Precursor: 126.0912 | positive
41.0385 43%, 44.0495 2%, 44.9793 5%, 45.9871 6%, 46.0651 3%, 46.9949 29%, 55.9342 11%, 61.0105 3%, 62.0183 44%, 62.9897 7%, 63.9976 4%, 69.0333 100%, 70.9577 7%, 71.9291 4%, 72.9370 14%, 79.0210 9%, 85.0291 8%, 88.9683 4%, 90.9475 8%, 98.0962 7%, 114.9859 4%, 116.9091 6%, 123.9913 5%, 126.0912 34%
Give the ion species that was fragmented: [M+H-H2O]+. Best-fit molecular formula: C7H13NO2. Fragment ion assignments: 98.0962 C6H12N+; 69.0333 C4H5O+; 41.0385 C3H5+. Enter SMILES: C=C(C)C(=O)NCC(C)O. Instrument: Orbitrap ID-X. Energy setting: NCE 20/30/60 merged.
